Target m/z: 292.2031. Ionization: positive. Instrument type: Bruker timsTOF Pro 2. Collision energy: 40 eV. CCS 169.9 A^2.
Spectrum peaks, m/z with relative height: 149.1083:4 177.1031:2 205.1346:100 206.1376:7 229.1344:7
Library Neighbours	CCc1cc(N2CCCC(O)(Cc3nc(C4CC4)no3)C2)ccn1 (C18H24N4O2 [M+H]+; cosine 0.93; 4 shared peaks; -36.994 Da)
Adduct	[M+H]+
Formula	C16H25N3O2
Smiles	CCc1cc(N2CCCC(O)(CC(=O)N(C)C)C2)ccn1
